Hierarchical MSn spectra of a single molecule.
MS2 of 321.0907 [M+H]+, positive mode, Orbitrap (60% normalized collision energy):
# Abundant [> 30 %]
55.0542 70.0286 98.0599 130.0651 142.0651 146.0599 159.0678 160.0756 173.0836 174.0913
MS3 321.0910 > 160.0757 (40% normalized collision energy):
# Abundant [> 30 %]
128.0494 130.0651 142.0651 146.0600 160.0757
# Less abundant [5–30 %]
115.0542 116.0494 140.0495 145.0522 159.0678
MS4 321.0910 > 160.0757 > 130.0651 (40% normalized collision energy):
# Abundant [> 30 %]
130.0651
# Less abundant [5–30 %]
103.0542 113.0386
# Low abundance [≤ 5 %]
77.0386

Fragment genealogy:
C15H17N2O4S+ -(C5H7NO3S)-> C10H10NO+ -(CH2O)-> C9H8N+
- Formula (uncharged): C15H16N2O4S
- Any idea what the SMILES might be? C1CN(C(=O)c2cc(OC)nc3ccccc23)CCS1(=O)=O
